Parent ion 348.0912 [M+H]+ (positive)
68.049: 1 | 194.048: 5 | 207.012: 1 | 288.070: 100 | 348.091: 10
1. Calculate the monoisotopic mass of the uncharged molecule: 347.0839
2. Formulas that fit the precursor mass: C14H18FNO6S (+0.1 ppm), C18H19ClNO2P (-0.8 ppm), C14H16ClF2N3O3 (-2.6 ppm), C19H14N3O2P (+4.5 ppm); 38 CHNOPSFCl formulas within 5 ppm
3. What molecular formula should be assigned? C14H18FNO6S
4. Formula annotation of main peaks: 288.070 C12H15FNO4S+; 194.048 C6H12NO4S+
5. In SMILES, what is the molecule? COC(=O)C1CC(OC)CN1S(=O)(=O)c1cc(F)ccc1OC
6. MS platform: Orbitrap ID-X
7. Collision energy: NCE 15
